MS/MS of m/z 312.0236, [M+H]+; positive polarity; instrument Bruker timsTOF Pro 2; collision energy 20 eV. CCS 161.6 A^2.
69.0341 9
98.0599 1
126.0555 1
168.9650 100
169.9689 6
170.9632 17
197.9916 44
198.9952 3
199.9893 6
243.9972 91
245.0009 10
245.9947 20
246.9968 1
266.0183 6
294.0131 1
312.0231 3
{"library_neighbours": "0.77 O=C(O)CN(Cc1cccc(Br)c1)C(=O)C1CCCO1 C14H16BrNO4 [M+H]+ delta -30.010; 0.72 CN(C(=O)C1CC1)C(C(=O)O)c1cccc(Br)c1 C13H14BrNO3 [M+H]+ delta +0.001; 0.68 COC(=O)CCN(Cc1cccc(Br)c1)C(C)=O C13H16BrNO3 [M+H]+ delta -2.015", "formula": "C13H14BrNO3", "smiles": "O=C(O)CN(Cc1cccc(Br)c1)C(=O)C1CC1"}
